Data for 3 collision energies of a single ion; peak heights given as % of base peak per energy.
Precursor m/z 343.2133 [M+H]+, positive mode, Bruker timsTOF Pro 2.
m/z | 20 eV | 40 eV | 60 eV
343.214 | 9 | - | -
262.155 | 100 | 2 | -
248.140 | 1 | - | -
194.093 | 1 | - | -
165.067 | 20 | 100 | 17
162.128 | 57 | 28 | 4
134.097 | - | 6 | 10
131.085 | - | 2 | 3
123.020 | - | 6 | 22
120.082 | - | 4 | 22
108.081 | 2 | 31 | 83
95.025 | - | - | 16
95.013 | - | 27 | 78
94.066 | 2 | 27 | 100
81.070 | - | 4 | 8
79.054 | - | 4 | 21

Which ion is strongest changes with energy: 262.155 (C14H20N3O2+) at the low end, 94.066 (C6H8N+) at the high end.
Candidate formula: C19H26N4O2. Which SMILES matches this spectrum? CCCn1nc(C(=O)N2CCCCCC2c2cccn2C)ccc1=O. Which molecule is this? 6-[2-(1-methyl-1H-pyrrol-2-yl)azepane-1-carbonyl]-2-propyl-2,3-dihydropyridazin-3-one.
